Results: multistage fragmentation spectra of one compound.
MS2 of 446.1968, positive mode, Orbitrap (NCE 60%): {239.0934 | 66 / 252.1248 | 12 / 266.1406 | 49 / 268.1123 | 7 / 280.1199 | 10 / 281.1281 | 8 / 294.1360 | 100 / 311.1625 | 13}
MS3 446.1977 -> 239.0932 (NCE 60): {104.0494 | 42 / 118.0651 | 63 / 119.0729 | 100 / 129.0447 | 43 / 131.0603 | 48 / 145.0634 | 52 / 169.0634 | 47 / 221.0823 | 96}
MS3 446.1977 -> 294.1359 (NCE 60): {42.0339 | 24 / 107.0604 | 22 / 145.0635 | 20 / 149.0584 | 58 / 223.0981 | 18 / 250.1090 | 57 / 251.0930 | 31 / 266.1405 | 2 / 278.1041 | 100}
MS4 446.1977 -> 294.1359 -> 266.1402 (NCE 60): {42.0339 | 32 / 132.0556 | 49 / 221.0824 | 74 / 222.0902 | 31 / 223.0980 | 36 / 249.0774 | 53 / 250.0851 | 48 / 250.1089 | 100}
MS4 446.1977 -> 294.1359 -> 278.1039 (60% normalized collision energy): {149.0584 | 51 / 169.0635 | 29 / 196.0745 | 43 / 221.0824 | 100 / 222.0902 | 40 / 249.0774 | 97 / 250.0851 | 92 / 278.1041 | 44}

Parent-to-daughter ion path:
C20H28N7O3S+ -(C7H17N3O2S)-> C13H11N4O+
C20H28N7O3S+ -(C4H12N2O2S)-> C16H16N5O+ -(CO)-> C15H16N5+
C20H28N7O3S+ -(C4H12N2O2S)-> C16H16N5O+ -(CH4)-> C15H12N5O+
1. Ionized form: [M+H]+
2. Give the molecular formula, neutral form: C20H27N7O3S
3. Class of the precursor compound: Diazinanes / Piperazines
4. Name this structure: Cerdulatinib
5. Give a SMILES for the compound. CCS(=O)(=O)N1CCN(c2ccc(Nc3ncc(C(N)=O)c(NC4CC4)n3)cc2)CC1
